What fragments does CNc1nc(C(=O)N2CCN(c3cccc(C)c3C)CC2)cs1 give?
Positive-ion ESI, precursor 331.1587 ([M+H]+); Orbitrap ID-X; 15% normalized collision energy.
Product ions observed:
159.0222 4
182.0381 2 C7H8N3OS+
184.0539 31 C7H10N3OS+
210.0696 5 C9H12N3OS+
288.1166 13 C15H18N3OS+
331.1584 100 C17H23N4OS+
